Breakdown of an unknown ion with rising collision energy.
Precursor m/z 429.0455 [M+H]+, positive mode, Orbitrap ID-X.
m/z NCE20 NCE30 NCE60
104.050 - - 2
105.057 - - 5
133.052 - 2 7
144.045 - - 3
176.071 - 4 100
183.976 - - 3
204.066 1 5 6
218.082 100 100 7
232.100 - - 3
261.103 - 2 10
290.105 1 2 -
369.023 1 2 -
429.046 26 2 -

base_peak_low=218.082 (C12H12NO3+); base_peak_high=176.071 (C10H10NO2+)
fragments	218.082 C12H12NO3+, 176.071 C10H10NO2+
formula	C20H17BrN2O4
smiles	c1(C)ccc2nc(C(=O)OC)cc(OCC(=O)Nc3ccc(Br)cc3)c2c1
